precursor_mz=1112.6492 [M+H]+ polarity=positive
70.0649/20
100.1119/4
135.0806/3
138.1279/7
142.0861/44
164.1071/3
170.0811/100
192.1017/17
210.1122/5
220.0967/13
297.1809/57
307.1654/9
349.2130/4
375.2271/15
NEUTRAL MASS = 1111.6417
FORMULA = C57H89N7O15
CLASS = Peptidomimetics
SMILES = CCC(C)C1NC(=O)C(NC(=O)C(CC(C)C)N(C)C(=O)C2CCCN2C(=O)C(C)O)C(C)OC(=O)C(Cc2ccc(OC)cc2)N(C)C(=O)C2CCCN2C(=O)C(CC(C)C)NC(=O)C(C)C(=O)C(C(C)C)OC(=O)CC1O
NAME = Didemnin B
MAIN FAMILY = Didemnidae
INSTRUMENT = Orbitrap ID-X
COLLISION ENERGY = NCE 30%
